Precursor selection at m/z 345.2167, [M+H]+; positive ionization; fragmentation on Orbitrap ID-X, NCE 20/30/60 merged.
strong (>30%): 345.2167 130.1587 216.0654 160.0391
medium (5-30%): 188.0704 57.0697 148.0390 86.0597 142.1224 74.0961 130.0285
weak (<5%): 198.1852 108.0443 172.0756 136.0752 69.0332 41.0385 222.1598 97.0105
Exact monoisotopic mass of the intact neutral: 344.2100
Q: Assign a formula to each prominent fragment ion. 216.0654 C12H10NO3+, 188.0704 C11H10NO2+, 160.0391 C9H6NO2+, 148.0390 C8H6NO2+, 142.1224 C8H16NO+, 130.1587 C8H20N+, 86.0597 C4H8NO+, 57.0697 C4H9+
m/z 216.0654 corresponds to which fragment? C12H10NO3+
Are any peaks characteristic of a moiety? 57.0697 = butyl cation
Molecular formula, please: C20H28N2O3
Functional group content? amide; imide; benzene ring
Please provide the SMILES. CC(C)CN(CC(C)C)C(=O)CCCN1C(=O)c2ccccc2C1=O
